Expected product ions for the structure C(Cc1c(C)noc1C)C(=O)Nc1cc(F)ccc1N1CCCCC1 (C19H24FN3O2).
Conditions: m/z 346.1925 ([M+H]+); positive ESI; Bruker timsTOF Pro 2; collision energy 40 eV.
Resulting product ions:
Large [> 30 %]: [110.0603, 195.1296]
Medium [5–30 %]: [68.0497, 139.0669, 193.1140, 217.1137, 218.1203]
Small [≤ 5 %]: [82.0651, 124.0759, 137.0512, 189.0824, 191.0974, 328.1815, 346.1928]
CCS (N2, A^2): 176.5
